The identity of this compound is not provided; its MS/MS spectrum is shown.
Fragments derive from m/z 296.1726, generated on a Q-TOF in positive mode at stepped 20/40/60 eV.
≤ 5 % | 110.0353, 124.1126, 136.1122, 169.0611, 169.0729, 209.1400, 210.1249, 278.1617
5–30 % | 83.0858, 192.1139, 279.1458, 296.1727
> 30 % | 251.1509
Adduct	[M+H]+
Neutral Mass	295.1644
Precursor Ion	C13H22N5O3+
Fragments	279.1458 C13H19N4O3+, 251.1509 C12H19N4O2+, 192.1139 C10H14N3O+, 169.0729 C6H9N4O2+, 110.0353 C4H4N3O+, 83.0858 C6H11+
Neutral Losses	H3N (ammonia) to 279.1458; CH3NO (formamide (or NH3 + CO)) to 251.1509
Formula	C13H21N5O3
Rdbe	6
Groups	amide, alcohol
Smiles	Cc1c(C(=O)NCC(O)C(N)=O)nnn1CC1CCCC1
